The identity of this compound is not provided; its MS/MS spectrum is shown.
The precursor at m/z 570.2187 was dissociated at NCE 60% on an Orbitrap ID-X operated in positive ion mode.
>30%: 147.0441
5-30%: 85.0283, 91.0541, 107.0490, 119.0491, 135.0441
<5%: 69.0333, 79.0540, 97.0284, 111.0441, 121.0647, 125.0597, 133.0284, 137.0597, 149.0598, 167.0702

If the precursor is [M+NH4]+, then M = 570.2187 - 18.0338 = 552.1849 Da.
My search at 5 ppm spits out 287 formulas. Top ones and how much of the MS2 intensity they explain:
C36H25FN2O3 -0.1 ppm, 100%
C22H29ClN8O7 +0.2 ppm, 100%
C19H32N6O11S -0.2 ppm, 100%
C27H36O8S2 -0.5 ppm, 100%
C26H32O13 +1.1 ppm, 100%
Equal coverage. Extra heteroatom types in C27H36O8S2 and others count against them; C26H32O13 stands (+1.1 ppm, RDBE 11).
With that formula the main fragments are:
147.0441 C9H7O2+, loss of C17H29NO11
135.0441 C8H7O2+, loss of C18H29NO11
119.0491 C8H7O+, loss of C18H29NO12
107.0490 C7H7O+, loss of C19H29NO12
85.0283 C4H5O2+, loss of C22H31NO11
Explained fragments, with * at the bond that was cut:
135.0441 *C(*)c1ccc(O)c(OC)c1
NP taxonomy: Shikimates and Phenylpropanoids; Lignans; Furofuranoid lignans
Organisms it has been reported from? Valeriana prionophylla, Valeriana officinalis
It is Prinsepiol-4-O-Beta-D-Glucopyranoside, C26H32O13; SMILES string COc1cc(C2OCC3(O)C(c4ccc(OC5OC(CO)C(O)C(O)C5O)c(OC)c4)OCC23O)ccc1O.
